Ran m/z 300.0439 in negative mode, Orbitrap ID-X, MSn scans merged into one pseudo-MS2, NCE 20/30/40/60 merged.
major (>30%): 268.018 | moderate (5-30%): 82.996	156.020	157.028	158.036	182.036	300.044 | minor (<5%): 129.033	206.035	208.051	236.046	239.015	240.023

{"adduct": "[M-H]-", "candidate_formulas": "C9H12ClN7OS (-0.3 ppm), C15H12NO4P (+2.6 ppm), C14H11N3O3S (-3.1 ppm), C11H13Cl2N5O (+4.9 ppm), C9H14F2NO6P (-5.0 ppm); 26 CHNOPSFCl formulas within 5 ppm", "formula": "C14H11N3O3S", "class": "Organoheterocyclic compounds > Benzimidazoles", "groups": "ketone, methoxy, carbamate, benzene ring, thiophene, imidazole", "smiles": "c12cc(C(=O)c3cccs3)ccc1nc(NC(=O)OC)[nH]2", "name": "nocodazole"}
